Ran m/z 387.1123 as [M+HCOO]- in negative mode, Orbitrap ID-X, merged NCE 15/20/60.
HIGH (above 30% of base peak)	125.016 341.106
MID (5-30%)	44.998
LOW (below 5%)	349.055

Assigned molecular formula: C19H19ClN2O2. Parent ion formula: C20H20ClN2O4-. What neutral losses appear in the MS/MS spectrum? CH2O2 (formic acid from the adduct) to 341.106. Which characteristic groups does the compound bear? amide, lactam, benzene ring, aryl chloride. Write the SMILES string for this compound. c12ccc(NC(=O)Cc3ccccc3Cl)cc1CCC(=O)N2CC.
